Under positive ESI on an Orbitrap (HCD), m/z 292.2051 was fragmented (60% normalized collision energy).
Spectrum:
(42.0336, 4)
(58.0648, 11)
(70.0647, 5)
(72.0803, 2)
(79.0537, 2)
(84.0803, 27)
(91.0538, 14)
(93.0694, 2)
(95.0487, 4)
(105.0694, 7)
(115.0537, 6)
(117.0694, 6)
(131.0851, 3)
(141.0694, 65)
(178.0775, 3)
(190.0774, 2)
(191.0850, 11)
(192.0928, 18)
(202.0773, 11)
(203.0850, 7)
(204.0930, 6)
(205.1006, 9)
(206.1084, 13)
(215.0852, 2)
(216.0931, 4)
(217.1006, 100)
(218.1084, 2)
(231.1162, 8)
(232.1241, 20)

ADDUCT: [M+H]+
FORMULA: C21H25N
NAME: Melitracen
SMILES: CN(C)CCC=C1c2ccccc2C(C)(C)c2ccccc21
